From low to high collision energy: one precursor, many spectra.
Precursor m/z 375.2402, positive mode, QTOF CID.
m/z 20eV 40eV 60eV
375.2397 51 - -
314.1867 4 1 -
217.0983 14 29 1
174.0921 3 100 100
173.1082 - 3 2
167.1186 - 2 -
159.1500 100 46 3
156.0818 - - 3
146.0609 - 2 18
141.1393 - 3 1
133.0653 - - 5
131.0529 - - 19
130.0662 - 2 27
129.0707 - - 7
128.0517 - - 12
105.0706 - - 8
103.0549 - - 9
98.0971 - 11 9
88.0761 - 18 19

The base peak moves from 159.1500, C8H19N2O+, at the lowest energy to 174.0921, C11H12NO+, at the highest.
Precursor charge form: [M+H]+
Label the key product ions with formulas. 217.0983 C12H13N2O2+; 174.0921 C11H12NO+; 159.1500 C8H19N2O+; 146.0609 C9H8NO+; 130.0662 C9H8N+; 128.0517 C9H6N+; 98.0971 C6H12N+; 88.0761 C4H10NO+
Formula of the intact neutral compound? C20H30N4O3
Deduced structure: CC1(C)CN(C(=O)NCCN2CCc3ccccc3C2=O)CCN1CCO
Identify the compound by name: 4-(2-hydroxyethyl)-3,3-dimethyl-N-[2-(1-oxo-1,2,3,4-tetrahydroisoquinolin-2-yl)ethyl]piperazine-1-carboxamide
